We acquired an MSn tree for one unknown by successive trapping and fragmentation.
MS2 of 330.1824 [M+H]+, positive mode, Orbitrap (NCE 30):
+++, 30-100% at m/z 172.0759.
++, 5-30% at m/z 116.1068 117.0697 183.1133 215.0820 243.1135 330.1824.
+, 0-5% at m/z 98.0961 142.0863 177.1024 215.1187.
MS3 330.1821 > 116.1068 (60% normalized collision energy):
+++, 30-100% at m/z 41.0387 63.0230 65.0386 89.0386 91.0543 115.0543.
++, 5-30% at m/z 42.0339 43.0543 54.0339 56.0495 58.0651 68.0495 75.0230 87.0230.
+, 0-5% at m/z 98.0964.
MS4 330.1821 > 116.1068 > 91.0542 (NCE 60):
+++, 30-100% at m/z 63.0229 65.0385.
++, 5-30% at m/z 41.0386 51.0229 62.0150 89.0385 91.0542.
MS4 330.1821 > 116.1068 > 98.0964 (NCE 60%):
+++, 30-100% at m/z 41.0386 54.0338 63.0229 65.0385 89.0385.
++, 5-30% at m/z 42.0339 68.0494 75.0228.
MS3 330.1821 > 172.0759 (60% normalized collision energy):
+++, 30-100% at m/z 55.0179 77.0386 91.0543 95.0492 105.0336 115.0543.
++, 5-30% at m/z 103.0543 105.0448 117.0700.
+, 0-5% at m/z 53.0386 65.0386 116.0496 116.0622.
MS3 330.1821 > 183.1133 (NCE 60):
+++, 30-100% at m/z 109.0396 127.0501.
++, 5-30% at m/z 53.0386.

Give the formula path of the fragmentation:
C18H24N3O3+ -(C12H10N2O2)-> C6H14NO+ -(H2O)-> C6H12N+
C18H24N3O3+ -(C7H14N2O2)-> C11H10NO+
C18H24N3O3+ -(C9H9NO)-> C9H15N2O2+
{"formula": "C18H23N3O3", "smiles": "CC1CN(C(=O)NC(C)c2ncc(-c3ccccc3)o2)CC(C)O1"}
